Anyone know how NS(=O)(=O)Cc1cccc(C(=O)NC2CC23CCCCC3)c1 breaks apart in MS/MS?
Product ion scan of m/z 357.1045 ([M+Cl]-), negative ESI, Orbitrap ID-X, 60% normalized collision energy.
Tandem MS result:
mz,intensity
78.9729,100
61.9701,9
64.9698,8
93.9600,7
63.9620,7
79.9808,4
